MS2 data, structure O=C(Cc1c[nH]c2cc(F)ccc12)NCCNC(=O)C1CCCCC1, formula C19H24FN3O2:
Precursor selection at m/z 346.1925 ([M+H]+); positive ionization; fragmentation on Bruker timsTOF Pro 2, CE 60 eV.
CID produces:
dominant | 148.0566 [C9H7FN+]
intermediate | 83.0869 [C6H11+] 128.0498 [C9H6N+] 154.1231 [C9H16NO+]
minor | 101.0389 [C8H5+] 146.0421 [C9H5FN+] 176.0514 [C10H7FNO+]
